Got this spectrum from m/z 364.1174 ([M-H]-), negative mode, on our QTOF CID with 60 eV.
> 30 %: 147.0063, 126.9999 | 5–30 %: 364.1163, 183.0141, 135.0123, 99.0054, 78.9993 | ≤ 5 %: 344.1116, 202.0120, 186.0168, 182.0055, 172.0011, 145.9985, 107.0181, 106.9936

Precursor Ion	C19H17F3NO3-
Formula	C19H18F3NO3
Rdbe	10
Groups	amide; phenol; alcohol; benzene ring; aryl fluoride
Smiles	c1(F)c(C(=O)NCC2(O)C3C4CC5C6C4CC3C6C52)cc(F)c(F)c1O
Name	2,4,5-trifluoro-3-hydroxy-N-({8-hydroxypentacyclo[5.4.0.0^{2,6}.0^{3,10}.0^{5,9}]undecan-8-yl}methyl)benzamide
